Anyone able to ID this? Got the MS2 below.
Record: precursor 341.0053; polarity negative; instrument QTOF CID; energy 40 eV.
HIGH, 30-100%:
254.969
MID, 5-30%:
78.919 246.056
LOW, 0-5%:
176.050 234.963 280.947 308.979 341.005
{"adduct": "[M-H]-", "neutral_mass": "342.0128", "precursor_ion": "C12H11BrFN4O2-", "fragments": "254.969 C8H5BrFN4-, 246.056 C11H7FN4O2-, 78.919 Br-", "diagnostic_ions": "78.919 = bromide", "formula": "C12H12BrFN4O2", "rdbe": "8", "groups": "amide; methoxy; benzene ring; aryl fluoride; aryl bromide", "smiles": "COC(C)C(=O)Nc1nc(-c2ccc(Br)cc2F)n[nH]1"}
